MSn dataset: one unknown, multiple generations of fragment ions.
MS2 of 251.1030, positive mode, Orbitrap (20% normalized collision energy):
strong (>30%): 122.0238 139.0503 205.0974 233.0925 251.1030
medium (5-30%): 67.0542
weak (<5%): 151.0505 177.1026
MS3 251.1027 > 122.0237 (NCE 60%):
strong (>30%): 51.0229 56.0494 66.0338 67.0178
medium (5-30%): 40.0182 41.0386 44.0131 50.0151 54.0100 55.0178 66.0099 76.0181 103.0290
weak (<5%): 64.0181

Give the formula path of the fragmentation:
C12H15N2O4+ -(C6H11NO2)-> C6H4NO2+
{"adduct": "[M+H]+", "formula": "C12H14N2O4", "smiles": "O=c1cc(C(=O)NCC2(C(=O)O)CCC2)cc[nH]1"}
